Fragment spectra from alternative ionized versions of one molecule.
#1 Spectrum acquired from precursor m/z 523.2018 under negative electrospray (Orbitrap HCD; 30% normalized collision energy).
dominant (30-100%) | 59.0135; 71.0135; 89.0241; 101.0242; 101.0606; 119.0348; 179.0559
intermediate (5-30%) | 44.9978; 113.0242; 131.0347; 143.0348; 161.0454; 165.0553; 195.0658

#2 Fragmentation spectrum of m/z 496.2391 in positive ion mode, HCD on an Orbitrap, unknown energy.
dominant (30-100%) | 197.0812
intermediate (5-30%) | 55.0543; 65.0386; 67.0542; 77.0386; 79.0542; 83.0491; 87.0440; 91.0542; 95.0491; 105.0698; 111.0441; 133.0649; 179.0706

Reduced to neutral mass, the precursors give 478.2036 from 523.2018 as [M+HCOO]-; 478.2053 from 496.2391 as [M+NH4]+.
Neutral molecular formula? C21H34O12
For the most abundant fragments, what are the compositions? from the [M+NH4]+ precursor, 197.0812 C10H13O4+, 111.0441 C6H7O2+, 105.0698 C8H9+, 83.0491 C5H7O+, 55.0543 C4H7+
Class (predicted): Prenol lipids / Terpene glycosides
Natural-product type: Terpenoids / Monoterpenoids
Q: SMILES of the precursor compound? CC(C)CC(=O)OC1OC=C(COC2OC(CO)C(O)C(O)C2O)C2CC(O)C(O)(CO)C12
Molecule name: Kanokoside B
Which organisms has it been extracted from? Viburnum suspensum, Viburnum tinus
